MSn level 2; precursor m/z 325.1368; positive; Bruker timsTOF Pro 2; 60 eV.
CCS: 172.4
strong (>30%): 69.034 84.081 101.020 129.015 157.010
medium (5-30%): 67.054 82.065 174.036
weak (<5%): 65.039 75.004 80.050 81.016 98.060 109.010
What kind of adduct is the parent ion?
[M+H]+
Give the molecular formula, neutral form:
C16H18F2N2O3
Molecular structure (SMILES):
O=C(NC1CCN(C(=O)C2CC2)CC1)c1c(F)ccc(O)c1F
